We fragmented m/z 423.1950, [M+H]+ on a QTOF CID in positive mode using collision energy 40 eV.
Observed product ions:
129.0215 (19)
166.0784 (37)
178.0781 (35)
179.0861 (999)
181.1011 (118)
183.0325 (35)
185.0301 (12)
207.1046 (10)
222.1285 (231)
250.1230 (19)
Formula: C24H27ClN4O
Groups: amide, secondary amine, tertiary amine, benzene ring, pyridine, aryl chloride
Name: N-(5-chloropyridin-2-yl)-2-[({4'-[(dimethylamino)methyl]-[1,1'-biphenyl]-2-yl}methyl)amino]propanamide
Smiles: CC(NCc1ccccc1-c1ccc(CN(C)C)cc1)C(=O)Nc1ccc(Cl)cn1
